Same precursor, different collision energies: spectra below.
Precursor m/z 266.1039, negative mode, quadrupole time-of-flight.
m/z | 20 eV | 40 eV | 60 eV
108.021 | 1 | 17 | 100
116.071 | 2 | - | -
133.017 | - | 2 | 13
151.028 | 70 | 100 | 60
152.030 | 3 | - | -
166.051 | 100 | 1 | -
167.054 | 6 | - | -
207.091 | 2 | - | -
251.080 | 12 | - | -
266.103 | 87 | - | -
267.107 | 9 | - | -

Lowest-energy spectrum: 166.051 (C8H8NO3-) on top. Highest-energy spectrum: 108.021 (C6H4O2-) on top.
- Anyone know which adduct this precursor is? [M-H]-
- Composition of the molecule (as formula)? C13H17NO5
- Write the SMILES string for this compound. COc1ccc(O)c(C(=O)NCC(C)(C)C(=O)O)c1
